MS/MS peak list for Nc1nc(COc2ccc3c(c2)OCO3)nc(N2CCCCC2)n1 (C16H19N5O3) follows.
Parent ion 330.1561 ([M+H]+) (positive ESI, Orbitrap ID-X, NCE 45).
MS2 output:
84.0806 (4, C5H10N+), 110.0585 (3, C4H6N4+), 111.0915 (3), 125.0694 (4, C4H7N5+), 150.0773 (3, C6H8N5+), 151.0850 (7, C6H9N5+), 164.0929 (9, C7H10N5+), 165.1007 (8, C7H11N5+), 178.1085 (5, C8H12N5+), 192.1242 (3, C9H14N5+), 193.1319 (100, C9H15N5+), 272.1506 (3, C14H18N5O+), 284.1507 (2, C15H18N5O+), 312.1453 (3, C16H18N5O2+), 330.1555 (11, C16H20N5O3+)
